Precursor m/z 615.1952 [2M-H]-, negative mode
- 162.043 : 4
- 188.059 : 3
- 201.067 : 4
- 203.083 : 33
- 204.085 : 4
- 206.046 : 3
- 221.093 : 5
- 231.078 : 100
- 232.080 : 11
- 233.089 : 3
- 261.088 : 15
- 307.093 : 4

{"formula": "C14H16N2O6", "precursor_ion": "C28H31N4O12-", "fragments": "307.093 C14H15N2O6-, 261.088 C13H13N2O4-, 231.078 C12H11N2O3-, 221.093 C11H13N2O3-, 203.083 C11H11N2O2-", "smiles": "COCCN(CC(=O)O)C(=O)c1ccc2c(c1)NC(=O)CO2", "instrument": "Bruker timsTOF Pro 2", "collision_energy": "60 eV", "ccs": "235.7"}
